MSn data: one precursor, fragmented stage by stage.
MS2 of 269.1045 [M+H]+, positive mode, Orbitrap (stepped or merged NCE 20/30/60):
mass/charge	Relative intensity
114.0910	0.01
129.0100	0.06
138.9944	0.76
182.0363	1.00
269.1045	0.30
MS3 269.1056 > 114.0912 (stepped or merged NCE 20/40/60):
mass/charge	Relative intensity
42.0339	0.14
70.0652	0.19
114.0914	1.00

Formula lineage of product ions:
C13H18ClN2O2+ -(C7H6ClNO)-> C6H12NO+
1. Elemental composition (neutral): C13H17ClN2O2
2. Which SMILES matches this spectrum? O=C(NCCN1CCOCC1)c1ccc(Cl)cc1
3. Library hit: moclobemide
